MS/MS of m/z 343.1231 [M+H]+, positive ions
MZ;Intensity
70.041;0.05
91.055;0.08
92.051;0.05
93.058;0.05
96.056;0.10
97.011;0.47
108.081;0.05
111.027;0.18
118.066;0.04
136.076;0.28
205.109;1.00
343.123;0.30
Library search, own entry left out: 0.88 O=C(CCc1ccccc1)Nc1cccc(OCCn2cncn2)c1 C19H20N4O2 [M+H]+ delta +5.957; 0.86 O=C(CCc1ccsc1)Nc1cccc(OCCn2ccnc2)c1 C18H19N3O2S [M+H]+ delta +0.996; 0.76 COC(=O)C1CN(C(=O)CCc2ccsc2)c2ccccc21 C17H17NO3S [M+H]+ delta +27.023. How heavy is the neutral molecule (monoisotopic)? 342.1150. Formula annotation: C17H18N4O2S. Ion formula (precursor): C17H19N4O2S+. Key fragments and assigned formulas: 205.109 C10H13N4O+, 136.076 C8H10NO+, 111.027 C6H7S+, 97.011 C5H5S+, 96.056 C4H6N3+. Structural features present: amide, benzene ring, thiophene. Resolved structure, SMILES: O=C(CCc1ccsc1)Nc1cccc(OCCn2cncn2)c1. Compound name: 3-(thiophen-3-yl)-N-{3-[2-(1H-1,2,4-triazol-1-yl)ethoxy]phenyl}propanamide. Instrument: Bruker timsTOF Pro 2. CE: stepped 20/40/60 eV. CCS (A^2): 171.1.
